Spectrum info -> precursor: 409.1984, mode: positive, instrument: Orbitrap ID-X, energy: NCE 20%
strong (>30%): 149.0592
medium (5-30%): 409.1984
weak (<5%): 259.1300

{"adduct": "[M+H]+", "candidate_formulas": "C21H24N6O3 (+0.3 ppm), C18H33O8P (-0.4 ppm), C15H29ClF4N4O2 (-1.0 ppm), C13H28N8O5S (+1.9 ppm), C19H37O3PS2 (-2.6 ppm); 54 CHNOPSFCl formulas within 5 ppm", "formula": "C21H24N6O3", "fragments": "149.0592 C9H9O2+", "smiles": "COc1cc(C(=O)N2CCN(C(=O)c3nc4nc(C)cc(C)n4n3)CC2)ccc1C"}
